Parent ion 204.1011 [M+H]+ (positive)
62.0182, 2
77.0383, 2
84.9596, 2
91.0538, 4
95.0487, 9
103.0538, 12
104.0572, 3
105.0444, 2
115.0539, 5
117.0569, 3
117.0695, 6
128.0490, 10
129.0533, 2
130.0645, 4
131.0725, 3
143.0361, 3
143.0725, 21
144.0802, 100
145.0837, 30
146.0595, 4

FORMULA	C12H13NO2
GROUPS	carboxylic acid; benzene ring; indole
SMILES	Cn1cc(CCC(=O)O)c2ccccc21
INSTRUMENT	Orbitrap ID-X
COLLISION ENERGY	NCE 60
